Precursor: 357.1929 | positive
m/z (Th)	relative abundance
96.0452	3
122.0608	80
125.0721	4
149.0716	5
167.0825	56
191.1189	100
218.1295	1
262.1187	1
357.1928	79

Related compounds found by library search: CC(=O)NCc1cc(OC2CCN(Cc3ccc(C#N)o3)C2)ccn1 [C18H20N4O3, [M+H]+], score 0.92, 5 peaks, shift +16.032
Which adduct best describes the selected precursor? [M+H]+
Deduce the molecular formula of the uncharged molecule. C19H24N4O3
What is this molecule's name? N-[(4-{[1-(1,5-dimethyl-1H-pyrrole-2-carbonyl)pyrrolidin-3-yl]oxy}pyridin-2-yl)methyl]acetamide
2D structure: CC(=O)NCc1cc(OC2CCN(C(=O)c3ccc(C)n3C)C2)ccn1
Which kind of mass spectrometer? Bruker timsTOF Pro 2
Energy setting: 20 eV
Collision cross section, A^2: 190.5
